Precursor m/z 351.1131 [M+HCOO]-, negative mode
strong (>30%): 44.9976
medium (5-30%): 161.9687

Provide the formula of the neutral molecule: C14H18N4O2S. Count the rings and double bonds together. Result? 8. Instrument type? Orbitrap ID-X. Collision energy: NCE 20.
